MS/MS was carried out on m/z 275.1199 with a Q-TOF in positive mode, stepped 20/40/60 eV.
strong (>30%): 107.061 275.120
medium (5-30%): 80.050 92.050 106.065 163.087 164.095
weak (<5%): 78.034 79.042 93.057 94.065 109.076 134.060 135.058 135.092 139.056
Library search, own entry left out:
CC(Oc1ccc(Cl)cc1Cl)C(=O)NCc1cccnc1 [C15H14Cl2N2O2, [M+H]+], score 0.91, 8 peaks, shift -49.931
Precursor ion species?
[M+H]+
Top-ranked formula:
C15H15FN2O2
Write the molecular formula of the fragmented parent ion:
C15H16FN2O2+
Peak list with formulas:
164.095 C9H12N2O+; 163.087 C9H11N2O+; 107.061 C6H7N2+; 92.050 C6H6N+; 80.050 C5H6N+
What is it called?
2-(3-fluorophenoxy)-N-[(pyridin-3-yl)methyl]propanamide
Tentative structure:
CC(Oc1cccc(F)c1)C(=O)NCc1cccnc1
